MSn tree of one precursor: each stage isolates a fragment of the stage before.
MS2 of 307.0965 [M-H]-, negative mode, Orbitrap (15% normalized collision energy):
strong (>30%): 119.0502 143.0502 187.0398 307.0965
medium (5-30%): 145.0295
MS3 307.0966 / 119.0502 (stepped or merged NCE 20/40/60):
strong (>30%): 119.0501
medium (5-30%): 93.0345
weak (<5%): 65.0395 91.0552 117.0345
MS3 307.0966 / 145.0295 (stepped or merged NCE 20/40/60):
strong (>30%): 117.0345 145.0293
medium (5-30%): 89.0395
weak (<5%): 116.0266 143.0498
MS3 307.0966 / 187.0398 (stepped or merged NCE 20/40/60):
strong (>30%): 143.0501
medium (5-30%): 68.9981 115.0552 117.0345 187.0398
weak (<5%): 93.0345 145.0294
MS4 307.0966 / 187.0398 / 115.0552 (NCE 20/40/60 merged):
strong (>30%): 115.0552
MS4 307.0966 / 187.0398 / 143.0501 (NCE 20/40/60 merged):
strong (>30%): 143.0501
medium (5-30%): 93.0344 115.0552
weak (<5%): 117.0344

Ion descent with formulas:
C19H15O4-, minus C11H8O3 gives C8H7O-
C19H15O4-, minus C10H10O2 gives C9H5O2-
C19H15O4-, minus C8H8O gives C11H7O3-, minus C2O3 gives C9H7-
C19H15O4-, minus C8H8O gives C11H7O3-, minus CO2 gives C10H7O-
Top-ranked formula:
C19H16O4
Q: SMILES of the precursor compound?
O=C(C=Cc1ccc(O)cc1)CC(=O)C=Cc1ccc(O)cc1
Identify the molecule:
Bisdemethoxycurcumin
